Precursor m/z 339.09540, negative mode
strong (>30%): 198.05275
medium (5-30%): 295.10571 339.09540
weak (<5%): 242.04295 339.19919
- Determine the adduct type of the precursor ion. [M-H]-
- Exact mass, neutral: 340.1035
- So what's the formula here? C16H15F3N2O3
- Neutral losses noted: CO2 (carbon dioxide) to 295.10571
- What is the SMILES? c1(C(=O)N2CCC(C(=O)O)C2)cc2cc(C(F)(F)F)ccc2n1C
- Which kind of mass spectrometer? Orbitrap ID-X
- Energy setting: 30% (normalized)
